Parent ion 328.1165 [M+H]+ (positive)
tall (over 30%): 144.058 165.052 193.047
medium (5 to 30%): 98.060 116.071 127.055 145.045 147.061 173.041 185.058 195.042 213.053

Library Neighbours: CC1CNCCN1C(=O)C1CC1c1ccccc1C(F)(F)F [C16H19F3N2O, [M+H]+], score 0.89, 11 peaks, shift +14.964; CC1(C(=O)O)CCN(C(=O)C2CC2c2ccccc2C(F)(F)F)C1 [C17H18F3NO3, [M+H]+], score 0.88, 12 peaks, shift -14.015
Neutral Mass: 327.1082
Formula: C16H16F3NO3
Fragments: 213.053 C11H8F3O+; 195.042 C11H6F3+; 185.058 C10H8F3+; 145.045 C10H6F+; 127.055 C10H7+; 116.071 C5H10NO2+; 98.060 C5H8NO+
Smiles: C(F)(F)(F)c1ccccc1C1CC1C(=O)N1CCC(C(=O)O)C1
Instrument: Bruker timsTOF Pro 2
Collision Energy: 40 eV
Ccs: 167.5
